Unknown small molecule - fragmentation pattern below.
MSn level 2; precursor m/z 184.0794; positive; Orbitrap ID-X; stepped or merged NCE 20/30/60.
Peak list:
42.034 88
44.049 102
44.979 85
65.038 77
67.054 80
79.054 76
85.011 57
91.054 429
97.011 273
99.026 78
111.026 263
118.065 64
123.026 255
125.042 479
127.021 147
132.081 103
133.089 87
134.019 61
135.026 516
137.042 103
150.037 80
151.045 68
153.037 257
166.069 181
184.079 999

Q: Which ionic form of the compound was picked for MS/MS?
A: [M+H]+
Q: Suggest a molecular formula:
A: C9H13NOS
Q: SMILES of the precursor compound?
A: CNCC1OCCc2ccsc21
Q: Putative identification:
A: Ulotaront
